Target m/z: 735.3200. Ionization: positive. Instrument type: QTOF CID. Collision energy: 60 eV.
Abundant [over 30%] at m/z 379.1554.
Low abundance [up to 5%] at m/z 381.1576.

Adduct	[2M+Na]+
Formula	C19H21FN4O2
